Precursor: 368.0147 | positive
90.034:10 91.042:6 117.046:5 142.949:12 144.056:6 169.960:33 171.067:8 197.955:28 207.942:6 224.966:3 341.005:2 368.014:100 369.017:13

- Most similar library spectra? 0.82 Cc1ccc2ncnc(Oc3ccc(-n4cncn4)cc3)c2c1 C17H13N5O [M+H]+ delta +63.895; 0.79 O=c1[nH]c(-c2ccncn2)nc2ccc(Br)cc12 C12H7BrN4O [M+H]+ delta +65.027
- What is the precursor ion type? [M+H]+
- Best-fit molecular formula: C16H10BrN5O
- Ion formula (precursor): C16H11BrN5O+
- What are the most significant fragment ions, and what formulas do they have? 207.942 C8H3BrNO+; 144.056 C8H6N3+; 117.046 C7H5N2+
- In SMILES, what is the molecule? Brc1ccc2ncnc(Oc3ccc(-n4cncn4)cc3)c2c1
- MS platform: Bruker timsTOF Pro 2
- Energy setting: 20/40/60 eV combined
- CCS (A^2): 183.6
